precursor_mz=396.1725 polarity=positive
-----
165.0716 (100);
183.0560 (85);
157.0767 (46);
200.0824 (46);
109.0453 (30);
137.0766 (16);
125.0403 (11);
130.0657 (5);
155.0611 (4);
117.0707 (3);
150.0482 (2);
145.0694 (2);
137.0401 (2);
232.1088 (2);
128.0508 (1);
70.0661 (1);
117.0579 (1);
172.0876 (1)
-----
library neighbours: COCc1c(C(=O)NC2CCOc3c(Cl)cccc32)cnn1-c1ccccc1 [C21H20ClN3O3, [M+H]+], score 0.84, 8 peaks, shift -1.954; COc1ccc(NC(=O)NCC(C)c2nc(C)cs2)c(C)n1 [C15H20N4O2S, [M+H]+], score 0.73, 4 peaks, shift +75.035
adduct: [M+H]+
formula: C22H22FN3O3
fragments: 165.0716 C10H10FO+; 137.0766 C9H10F+; 109.0453 C7H6F+
diagnostic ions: 109.0453 = fluorobenzyl
smiles: c1ccc(-n2ncc(C(=O)NC3CCCOc4cc(F)ccc43)c2COC)cc1
instrument: Bruker timsTOF Pro 2
collision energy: 40 eV
ccs: 198.5
